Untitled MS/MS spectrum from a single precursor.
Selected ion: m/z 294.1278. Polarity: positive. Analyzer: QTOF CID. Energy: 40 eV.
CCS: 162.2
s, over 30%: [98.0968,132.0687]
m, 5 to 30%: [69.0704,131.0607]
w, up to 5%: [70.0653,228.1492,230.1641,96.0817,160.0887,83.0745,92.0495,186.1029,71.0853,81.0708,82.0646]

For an [M+H]+ ion, the uncharged species has mass 294.1278 - 1.0073 = 293.1205 Da.
Taking C14H19N3O2S from the 27 candidates at 10 ppm (+2.5 ppm error, RDBE 7).
Fragment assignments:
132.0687 C8H8N2+, loss of C6H12NO2S
131.0607 C8H7N2+, loss of C6H13NO2S
98.0968 C6H12N+, loss of C8H8N2O2S
70.0653 C4H8N+, loss of C10H12N2O2S
69.0704 C5H9+, loss of C9H11N3O2S
The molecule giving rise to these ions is C1CN(S(=O)(=O)n2c(C)nc3ccccc32)CCC1C (C14H19N3O2S).
